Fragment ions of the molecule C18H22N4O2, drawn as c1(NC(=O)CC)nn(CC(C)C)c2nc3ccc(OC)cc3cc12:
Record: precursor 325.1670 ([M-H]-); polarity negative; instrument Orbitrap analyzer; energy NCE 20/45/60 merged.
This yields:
> 30 %: 281.105 [C15H13N4O2-], 325.167 [C18H21N4O2-]
5–30 %: 41.998 [CNO-], 197.047, 198.055, 212.070 [C11H8N4O-], 224.034, 238.099 [C14H12N3O-], 239.058 [C12H7N4O2-], 254.117, 269.104 [C14H13N4O2-], 310.143 [C17H18N4O2-]
≤ 5 %: 213.078 [C11H9N4O-], 266.129 [C16H16N3O-], 269.142 [C15H17N4O-]
